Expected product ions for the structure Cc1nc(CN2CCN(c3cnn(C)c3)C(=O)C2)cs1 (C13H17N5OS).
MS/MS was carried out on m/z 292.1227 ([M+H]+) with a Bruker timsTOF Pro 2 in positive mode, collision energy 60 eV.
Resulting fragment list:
HIGH: 70.996; 112.022
MID: 82.053; 83.061; 93.045; 95.061; 96.056; 108.055; 110.072; 123.078; 124.087; 137.082; 151.098; 155.062
LOW: 70.066; 108.060
CCS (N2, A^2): 169.8
